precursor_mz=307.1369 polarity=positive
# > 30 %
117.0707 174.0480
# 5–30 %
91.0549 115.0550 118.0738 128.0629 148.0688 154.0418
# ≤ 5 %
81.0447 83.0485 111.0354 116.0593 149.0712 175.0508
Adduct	[M+H]+
Formula	C15H16F2N4O
Fragments	174.0480 C6H6F2N3O+; 154.0418 C6H5FN3O+; 148.0688 C5H8F2N3+
Groups	urea, benzene ring, pyrazole
Name	3-[1-(2,2-difluoroethyl)-1H-pyrazol-3-yl]-1-(2,3-dihydro-1H-inden-2-yl)urea
Smiles	O=C(Nc1ccn(CC(F)F)n1)NC1Cc2ccccc2C1
Instrument	Bruker timsTOF Pro 2
Collision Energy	40 eV
Ccs	168.8
